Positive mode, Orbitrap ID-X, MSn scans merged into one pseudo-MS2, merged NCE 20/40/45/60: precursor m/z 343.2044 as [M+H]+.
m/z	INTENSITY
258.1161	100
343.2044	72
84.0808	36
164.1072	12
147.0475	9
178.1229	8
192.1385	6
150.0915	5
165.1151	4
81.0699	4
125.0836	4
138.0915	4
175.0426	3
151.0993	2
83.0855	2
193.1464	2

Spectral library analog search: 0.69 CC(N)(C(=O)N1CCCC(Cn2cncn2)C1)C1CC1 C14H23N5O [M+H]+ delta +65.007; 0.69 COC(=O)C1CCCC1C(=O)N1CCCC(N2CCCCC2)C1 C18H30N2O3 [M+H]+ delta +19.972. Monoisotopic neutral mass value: 342.1977. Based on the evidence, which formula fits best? C17H30N2O3S. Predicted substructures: amide, sulfone, tertiary amine, piperidine, pyrrolidine. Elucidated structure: O=C(CC1CCCS(=O)(=O)C1)N1CCCC1CN1CCCCC1.
